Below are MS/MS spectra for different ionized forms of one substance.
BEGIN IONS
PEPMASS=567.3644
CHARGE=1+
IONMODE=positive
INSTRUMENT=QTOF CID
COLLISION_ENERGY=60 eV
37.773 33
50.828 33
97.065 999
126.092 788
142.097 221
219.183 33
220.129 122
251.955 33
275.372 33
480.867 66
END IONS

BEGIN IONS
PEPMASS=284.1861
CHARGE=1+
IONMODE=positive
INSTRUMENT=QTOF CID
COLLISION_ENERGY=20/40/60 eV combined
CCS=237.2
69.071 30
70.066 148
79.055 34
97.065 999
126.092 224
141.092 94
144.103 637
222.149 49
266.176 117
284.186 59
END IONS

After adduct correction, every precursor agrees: 283.1786 from 567.3644 as [2M+H]+; 283.1788 from 284.1861 as [M+H]+.
Question: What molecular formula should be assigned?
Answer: C15H25NO4
Question: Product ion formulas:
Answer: from the [2M+H]+ precursor, 126.092 C7H12NO+, 97.065 C6H9O+
Question: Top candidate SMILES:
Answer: CC(CN(C(=O)C1C(C)OC(C)C1C)C1CC1)C(=O)O
